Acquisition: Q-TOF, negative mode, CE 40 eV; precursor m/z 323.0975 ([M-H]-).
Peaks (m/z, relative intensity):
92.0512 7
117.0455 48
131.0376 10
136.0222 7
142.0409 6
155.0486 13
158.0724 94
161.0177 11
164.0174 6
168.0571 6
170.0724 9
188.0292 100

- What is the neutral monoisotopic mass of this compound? 324.1045
- Deduce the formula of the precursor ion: C17H15N4OS-
- What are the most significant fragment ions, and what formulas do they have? 188.0292 C9H6N3S-; 164.0174 C8H6NOS-; 158.0724 C9H8N3-; 142.0409 C8H4N3-; 136.0222 C7H6NS-; 92.0512 C6H6N-
- What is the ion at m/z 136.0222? C7H6NS-
- m/z 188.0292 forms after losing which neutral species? C8H9NO
- Which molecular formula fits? C17H16N4OS
- What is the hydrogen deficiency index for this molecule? 12
- Functional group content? amide; aniline nitrogen; thioether; benzene ring; pyrimidine
- Can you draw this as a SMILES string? Nc1nc(CSCC(=O)Nc2ccccc2)nc2ccccc12
- Give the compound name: 2-{[(4-aminoquinazolin-2-yl)methyl]sulfanyl}-N-phenylacetamide
